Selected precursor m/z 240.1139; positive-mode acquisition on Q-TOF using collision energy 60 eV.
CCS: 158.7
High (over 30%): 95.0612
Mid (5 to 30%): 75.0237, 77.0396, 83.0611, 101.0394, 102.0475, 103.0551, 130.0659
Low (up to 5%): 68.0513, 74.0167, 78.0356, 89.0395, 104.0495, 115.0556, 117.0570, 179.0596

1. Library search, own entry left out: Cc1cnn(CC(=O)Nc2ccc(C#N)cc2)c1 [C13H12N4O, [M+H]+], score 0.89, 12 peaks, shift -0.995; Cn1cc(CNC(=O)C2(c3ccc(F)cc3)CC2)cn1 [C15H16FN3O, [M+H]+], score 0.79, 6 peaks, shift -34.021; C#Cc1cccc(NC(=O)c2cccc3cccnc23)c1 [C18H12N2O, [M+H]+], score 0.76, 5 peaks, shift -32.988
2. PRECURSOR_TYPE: [M+H]+
3. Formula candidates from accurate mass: C11H14FN3O2 (-1.6 ppm), C14H13N3O (+3.2 ppm), C6H17N5O3S (+5.9 ppm), C9H13F4N3 (+8.6 ppm), C10H19ClFNO2 (-9.2 ppm); 11 CHNOPSFCl formulas within 10 ppm
4. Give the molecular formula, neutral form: C14H13N3O
5. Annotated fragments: 130.0659 C9H8N+, 103.0551 C8H7+, 102.0475 C8H6+, 101.0394 C8H5+, 95.0612 C5H7N2+, 83.0611 C4H7N2+, 77.0396 C6H5+, 75.0237 C6H3+
6. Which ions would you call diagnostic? 77.0396 = phenyl
7. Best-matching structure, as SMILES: C#Cc1cccc(NC(=O)Cn2cc(C)cn2)c1
8. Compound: N-(3-ethynylphenyl)-2-(4-methyl-1H-pyrazol-1-yl)acetamide
